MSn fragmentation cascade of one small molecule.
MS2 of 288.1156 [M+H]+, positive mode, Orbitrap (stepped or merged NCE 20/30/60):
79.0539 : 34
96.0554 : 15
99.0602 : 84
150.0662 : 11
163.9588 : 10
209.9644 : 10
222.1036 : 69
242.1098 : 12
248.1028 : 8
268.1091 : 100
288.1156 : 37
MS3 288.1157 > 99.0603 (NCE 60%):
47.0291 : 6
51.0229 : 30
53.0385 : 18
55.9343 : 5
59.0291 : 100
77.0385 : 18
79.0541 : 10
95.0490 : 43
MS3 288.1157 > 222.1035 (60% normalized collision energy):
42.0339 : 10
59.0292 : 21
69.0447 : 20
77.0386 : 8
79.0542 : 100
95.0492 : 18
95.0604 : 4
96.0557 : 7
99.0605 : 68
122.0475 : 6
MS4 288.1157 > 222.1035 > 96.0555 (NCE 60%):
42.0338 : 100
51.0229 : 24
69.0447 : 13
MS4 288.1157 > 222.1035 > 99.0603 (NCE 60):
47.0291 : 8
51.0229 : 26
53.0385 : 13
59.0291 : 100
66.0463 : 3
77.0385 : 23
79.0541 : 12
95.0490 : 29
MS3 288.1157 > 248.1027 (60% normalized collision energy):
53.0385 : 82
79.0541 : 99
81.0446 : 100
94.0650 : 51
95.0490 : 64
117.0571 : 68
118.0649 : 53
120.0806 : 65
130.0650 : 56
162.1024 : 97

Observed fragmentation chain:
C12H16F2N3O3+ -(C6H8FN3O3)-> C6H8F+
C12H16F2N3O3+ -(CH3FO2)-> C11H13FN3O+ -(C7H7FO)-> C4H6N3+
C12H16F2N3O3+ -(CH3FO2)-> C11H13FN3O+ -(C5H5N3O)-> C6H8F+
C12H16F2N3O3+ -(F2H2)-> C12H14N3O3+
Which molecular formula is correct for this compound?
C12H15F2N3O3
Give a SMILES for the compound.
O=C(O)Cn1cc(NC(=O)C2CCC(F)(F)CC2)cn1
